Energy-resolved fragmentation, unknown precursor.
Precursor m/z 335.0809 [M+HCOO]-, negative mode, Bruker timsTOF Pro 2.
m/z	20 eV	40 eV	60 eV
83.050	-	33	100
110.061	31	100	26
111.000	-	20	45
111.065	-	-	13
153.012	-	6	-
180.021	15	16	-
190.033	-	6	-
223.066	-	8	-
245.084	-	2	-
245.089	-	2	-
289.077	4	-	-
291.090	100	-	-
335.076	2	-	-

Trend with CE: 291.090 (C13H15N4O2S-) dominant early, 83.050 (C5H7O-) dominant late.
Peak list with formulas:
291.090 C13H15N4O2S-; 110.061 C6H8NO-; 83.050 C5H7O-
Composition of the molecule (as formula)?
C13H14N4O2S
What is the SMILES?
O=C(O)C1CCCN(c2nnc(-c3ccccn3)s2)C1
